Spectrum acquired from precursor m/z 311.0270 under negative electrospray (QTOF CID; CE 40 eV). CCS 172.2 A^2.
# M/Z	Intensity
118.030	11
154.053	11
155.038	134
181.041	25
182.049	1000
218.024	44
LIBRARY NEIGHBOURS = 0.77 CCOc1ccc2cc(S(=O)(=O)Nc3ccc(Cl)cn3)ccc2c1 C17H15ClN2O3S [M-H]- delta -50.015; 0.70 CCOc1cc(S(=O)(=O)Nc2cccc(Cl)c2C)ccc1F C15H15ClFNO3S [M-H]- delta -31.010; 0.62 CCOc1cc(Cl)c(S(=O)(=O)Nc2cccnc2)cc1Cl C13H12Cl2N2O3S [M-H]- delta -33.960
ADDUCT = [M-H]-
CANDIDATE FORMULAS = C6H12F4N4O2S2 (+1.6 ppm), C13H13ClN2O3S (+2.4 ppm), C11H9F5N2OS (-4.2 ppm), C10H11ClF2N2O5 (+5.8 ppm), C14H11F2O4P (-6.5 ppm); 93 CHNOPSFCl formulas within 10 ppm
FORMULA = C13H13ClN2O3S
GROUPS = sulfonamide, benzene ring, pyridine, aryl chloride
SMILES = CCOc1ccc(S(=O)(=O)Nc2ccc(Cl)cn2)cc1
